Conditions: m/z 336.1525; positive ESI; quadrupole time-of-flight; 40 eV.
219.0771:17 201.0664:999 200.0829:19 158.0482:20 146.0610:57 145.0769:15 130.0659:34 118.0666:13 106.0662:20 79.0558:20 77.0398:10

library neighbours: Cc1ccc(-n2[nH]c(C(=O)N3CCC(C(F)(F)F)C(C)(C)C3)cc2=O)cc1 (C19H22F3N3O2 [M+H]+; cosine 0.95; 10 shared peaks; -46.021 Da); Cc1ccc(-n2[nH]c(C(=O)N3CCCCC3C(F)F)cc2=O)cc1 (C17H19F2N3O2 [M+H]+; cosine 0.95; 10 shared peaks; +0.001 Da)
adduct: [M+H]+
neutral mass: 335.1445
formula: C17H19F2N3O2
smiles: Cc1ccc(-n2[nH]c(C(=O)NC3(C(F)F)CCCC3)cc2=O)cc1
